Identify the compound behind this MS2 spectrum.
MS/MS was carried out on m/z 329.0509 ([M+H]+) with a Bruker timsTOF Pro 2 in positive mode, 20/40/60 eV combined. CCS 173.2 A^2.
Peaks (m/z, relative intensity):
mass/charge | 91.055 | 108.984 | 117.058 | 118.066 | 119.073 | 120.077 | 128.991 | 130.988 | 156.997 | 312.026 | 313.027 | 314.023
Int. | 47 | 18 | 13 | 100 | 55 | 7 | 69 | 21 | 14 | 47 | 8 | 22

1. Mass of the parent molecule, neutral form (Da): 328.0449
2. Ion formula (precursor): C14H15ClFN2O2S+
3. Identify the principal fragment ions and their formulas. 128.991 C6H3ClF+, 119.073 C8H9N+, 118.066 C8H8N+
4. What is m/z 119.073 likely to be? C8H9N+
5. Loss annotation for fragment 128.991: C8H12N2O2S
6. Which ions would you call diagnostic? 91.055 = benzyl/tropylium
7. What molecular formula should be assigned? C14H14ClFN2O2S
8. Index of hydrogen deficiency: 8
9. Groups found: primary amine; sulfonamide; benzene ring; aryl fluoride; aryl chloride
10. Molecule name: N-(2-amino-2-phenylethyl)-2-chloro-5-fluorobenzene-1-sulfonamide
11. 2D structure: NC(CNS(=O)(=O)c1cc(F)ccc1Cl)c1ccccc1
